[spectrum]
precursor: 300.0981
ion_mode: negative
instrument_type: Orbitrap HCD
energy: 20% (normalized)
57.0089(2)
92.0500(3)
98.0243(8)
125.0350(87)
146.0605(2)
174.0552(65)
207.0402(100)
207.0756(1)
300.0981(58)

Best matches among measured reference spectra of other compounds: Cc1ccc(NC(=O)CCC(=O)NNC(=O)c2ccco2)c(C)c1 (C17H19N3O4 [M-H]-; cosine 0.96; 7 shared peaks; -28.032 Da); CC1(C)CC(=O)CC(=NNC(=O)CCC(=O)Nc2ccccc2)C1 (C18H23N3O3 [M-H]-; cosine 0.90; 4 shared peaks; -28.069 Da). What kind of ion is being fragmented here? [M-H]-. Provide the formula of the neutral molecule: C15H15N3O4. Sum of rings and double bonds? 10. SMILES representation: O=C(CCC(=O)Nc1ccccc1)NNC(=O)c1ccco1.
